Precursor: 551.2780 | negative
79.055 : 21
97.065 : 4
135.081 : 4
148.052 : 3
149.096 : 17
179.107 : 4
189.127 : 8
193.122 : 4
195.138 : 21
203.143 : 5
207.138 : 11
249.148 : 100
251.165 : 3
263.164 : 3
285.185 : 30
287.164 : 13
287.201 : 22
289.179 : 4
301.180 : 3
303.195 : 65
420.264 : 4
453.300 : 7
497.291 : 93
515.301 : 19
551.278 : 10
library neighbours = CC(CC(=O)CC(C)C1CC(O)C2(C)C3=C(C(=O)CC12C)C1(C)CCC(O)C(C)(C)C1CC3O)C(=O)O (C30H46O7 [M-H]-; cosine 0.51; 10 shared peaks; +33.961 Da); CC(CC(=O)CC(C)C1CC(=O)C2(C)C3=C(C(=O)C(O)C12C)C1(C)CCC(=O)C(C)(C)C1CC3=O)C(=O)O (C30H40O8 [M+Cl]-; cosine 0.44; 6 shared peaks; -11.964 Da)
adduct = [M+Cl]-
candidate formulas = C30H44O7 (-0.2 ppm), C21H38F2N10O3 (-2.0 ppm), C27H45FO8 (-2.4 ppm), C30H48Cl2F2 (-2.9 ppm); 82 CHNOPSFCl formulas within 5 ppm
formula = C30H44O7
class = Lipids and lipid-like molecules / Prenol lipids
np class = Terpenoids > Triterpenoids > Lanostane, Tirucallane and Euphane triterpenoids
groups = carboxylic acid, ketone, alcohol, steroid-type tetracycle
smiles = CC(CC(=O)CC(C)C1CC(=O)C2(C)C3=C(C(=O)CC12C)C1(C)CCC(O)C(C)(C)C1CC3O)C(=O)O
name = Ganoderic acid B
reported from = Ganoderma lucidum, Ganoderma sinense
instrument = Orbitrap ID-X, MSn scans merged into one pseudo-MS2
collision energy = merged NCE 15/20/40/60
